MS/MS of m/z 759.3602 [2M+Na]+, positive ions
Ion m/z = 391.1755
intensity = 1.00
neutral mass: 368.1848
formula: C20H24N4O3
instrument: Bruker timsTOF Pro 2
collision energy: stepped 20/40/60 eV
ccs: 276.5
